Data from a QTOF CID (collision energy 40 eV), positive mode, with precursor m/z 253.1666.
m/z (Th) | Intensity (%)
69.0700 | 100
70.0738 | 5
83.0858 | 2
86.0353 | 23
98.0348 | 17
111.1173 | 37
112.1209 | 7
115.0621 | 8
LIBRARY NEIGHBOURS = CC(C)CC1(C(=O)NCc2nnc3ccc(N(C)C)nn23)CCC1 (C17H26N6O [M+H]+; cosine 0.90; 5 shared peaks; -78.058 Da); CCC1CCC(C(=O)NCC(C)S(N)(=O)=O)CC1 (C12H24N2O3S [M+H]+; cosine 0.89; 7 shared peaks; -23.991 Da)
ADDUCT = [M+H]+
FORMULA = C12H20N4O2
FRAGMENTS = 111.1173 C8H15+; 86.0353 C2H4N3O+; 69.0700 C5H9+
RDBE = 5
GROUPS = amide
SMILES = CC1(C(=O)NCc2nnc(N)o2)CCCCCC1
